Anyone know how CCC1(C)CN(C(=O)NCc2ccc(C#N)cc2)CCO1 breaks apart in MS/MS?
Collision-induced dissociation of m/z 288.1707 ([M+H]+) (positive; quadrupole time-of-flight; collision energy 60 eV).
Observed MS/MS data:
strong (>30%) at m/z 70.065 [C4H8N+], 89.038 [C7H5+], 116.050 [C8H6N+].
medium (5-30%) at m/z 69.070 [C5H9+], 74.060 [C3H8NO+], 82.063 [C5H8N+], 86.096 [C5H12N+].
weak (<5%) at m/z 84.080 [C5H10N+].
CCS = 174.8
